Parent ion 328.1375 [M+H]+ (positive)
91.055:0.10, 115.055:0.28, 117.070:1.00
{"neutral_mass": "327.1293", "candidate_formulas": "C13H27Cl2N3S (-0.2 ppm), C19H21NO2S (+2.8 ppm), C10H21N3O9 (+7.5 ppm); 43 CHNOPSFCl formulas within 10 ppm", "formula": "C19H21NO2S", "fragments": "117.070 C9H9+; 115.055 C9H7+; 91.055 C7H7+", "groups": "amide, benzene ring", "smiles": "CC(C(=O)N(C)c1ccccc1)S(=O)CC=Cc1ccccc1", "instrument": "Bruker timsTOF Pro 2", "collision_energy": "40 eV", "ccs": "173.3"}
